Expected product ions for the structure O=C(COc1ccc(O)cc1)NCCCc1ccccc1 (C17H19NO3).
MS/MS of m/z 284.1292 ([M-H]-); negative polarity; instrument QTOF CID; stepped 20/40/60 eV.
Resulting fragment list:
108.022:999 121.029:30 122.037:915 123.045:925 149.025:147 284.130:751
